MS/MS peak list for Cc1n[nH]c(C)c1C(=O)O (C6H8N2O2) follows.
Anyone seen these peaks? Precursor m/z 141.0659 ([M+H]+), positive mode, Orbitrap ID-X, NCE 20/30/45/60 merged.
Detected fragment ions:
big peaks at m/z 97.0757 [C5H9N2+]	141.0656 [C6H9N2O2+].
mid-size peaks at m/z 42.0337	56.0492	86.0035.
small peaks at m/z 41.0259	70.0648	82.0522 [C4H6N2+]	123.0550 [C6H7N2O+].
